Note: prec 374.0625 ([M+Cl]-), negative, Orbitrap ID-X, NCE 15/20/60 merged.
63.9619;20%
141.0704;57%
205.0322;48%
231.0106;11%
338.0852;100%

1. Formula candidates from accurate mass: C10H19FN5O3PS (+0.2 ppm), C19H17NO3S (+0.5 ppm), C13H20Cl2FN3O2 (+4.2 ppm); 36 CHNOPSFCl formulas within 5 ppm
2. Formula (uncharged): C19H17NO3S
3. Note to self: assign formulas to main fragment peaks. 338.0852 C19H16NO3S-, 205.0322 C11H9O2S-, 63.9619 O2S-
4. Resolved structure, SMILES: Cc1cccc(NC(=O)CS(=O)(=O)c2ccc3ccccc3c2)c1
